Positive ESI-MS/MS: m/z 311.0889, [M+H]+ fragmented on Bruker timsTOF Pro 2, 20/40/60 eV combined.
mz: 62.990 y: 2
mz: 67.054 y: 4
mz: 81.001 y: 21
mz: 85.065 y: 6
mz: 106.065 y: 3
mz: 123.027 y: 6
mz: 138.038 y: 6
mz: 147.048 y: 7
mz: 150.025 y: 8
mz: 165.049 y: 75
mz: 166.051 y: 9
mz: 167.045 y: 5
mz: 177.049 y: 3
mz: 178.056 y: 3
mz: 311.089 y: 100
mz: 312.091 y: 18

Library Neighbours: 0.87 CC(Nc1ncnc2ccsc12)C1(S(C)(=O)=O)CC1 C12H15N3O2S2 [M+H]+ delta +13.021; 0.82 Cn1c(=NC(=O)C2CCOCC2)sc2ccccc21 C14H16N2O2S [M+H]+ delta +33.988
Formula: C14H18N2O2S2
Precursor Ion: C14H19N2O2S2+
Fragments: 177.049 C9H9N2S+; 165.049 C8H9N2S+; 150.025 C7H6N2S+; 147.048 C6H11O2S+; 81.001 CH5O2S+; 67.054 C5H7+
Groups: sulfone; benzene ring; thiazole
Smiles: c1(NC(C)C2(S(C)(=O)=O)CC2)nc2cc(C)ccc2s1
